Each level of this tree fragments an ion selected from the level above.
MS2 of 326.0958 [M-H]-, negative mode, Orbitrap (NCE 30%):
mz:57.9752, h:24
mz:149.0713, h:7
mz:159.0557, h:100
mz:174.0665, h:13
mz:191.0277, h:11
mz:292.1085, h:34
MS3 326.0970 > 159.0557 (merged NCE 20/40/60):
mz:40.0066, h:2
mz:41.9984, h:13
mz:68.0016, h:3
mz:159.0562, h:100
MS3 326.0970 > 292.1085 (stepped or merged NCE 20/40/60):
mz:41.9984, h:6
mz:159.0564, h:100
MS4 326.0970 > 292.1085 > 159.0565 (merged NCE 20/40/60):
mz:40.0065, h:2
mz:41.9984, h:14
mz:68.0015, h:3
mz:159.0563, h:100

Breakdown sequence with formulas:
C17H16N3O2S- -(H2S)-> C17H14N3O2-
Formula: C17H17N3O2S
Smiles: C(=O)(Cc1ccccc1)NNC(=S)NC(=O)c1cccc(C)c1
